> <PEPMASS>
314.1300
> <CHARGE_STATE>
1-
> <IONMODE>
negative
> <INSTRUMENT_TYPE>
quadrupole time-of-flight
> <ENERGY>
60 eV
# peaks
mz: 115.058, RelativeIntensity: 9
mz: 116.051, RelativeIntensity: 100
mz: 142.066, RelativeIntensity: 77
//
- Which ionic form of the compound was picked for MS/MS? [M-H]-
- Candidate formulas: C20H17N3O (+0.4 ppm), C10H15F2N9O (+1.6 ppm), C14H19F2N3O3 (-6.9 ppm), C9H25N5O3S2 (-8.3 ppm); 34 CHNOPSFCl formulas within 10 ppm
- Formula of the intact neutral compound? C20H17N3O
- Which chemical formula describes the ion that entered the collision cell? C20H16N3O-
- Which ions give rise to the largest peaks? 142.066 C10H8N-, 116.051 C8H6N-
- Which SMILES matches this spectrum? Cc1ccc2cnccc2c1C(=O)NCc1cc2ccccc2[nH]1
- What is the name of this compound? N-[(1H-indol-2-yl)methyl]-6-methylisoquinoline-5-carboxamide
